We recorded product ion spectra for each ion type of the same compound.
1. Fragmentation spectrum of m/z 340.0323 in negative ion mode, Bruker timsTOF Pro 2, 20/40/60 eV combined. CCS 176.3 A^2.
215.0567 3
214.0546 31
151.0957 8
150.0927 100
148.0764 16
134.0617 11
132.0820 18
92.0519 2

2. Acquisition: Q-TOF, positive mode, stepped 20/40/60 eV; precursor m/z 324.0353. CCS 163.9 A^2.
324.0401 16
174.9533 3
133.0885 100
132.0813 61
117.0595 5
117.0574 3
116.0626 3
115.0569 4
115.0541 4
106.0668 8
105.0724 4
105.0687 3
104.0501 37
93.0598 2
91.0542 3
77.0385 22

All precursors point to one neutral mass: 341.0396 from 340.0323 as [M-H]-, 341.0386 from 324.0353 as [M+H-H2O]+.
1. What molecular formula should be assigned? C14H15NO5S2
2. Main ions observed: from the [M+H-H2O]+ precursor, 133.0885 C9H11N+, 132.0813 C9H10N+, 106.0668 C7H8N+, 104.0501 C7H6N+, 77.0385 C6H5+
3. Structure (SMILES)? c1(C(=O)O)csc(S(=O)(=O)N(CC(C)O)c2ccccc2)c1
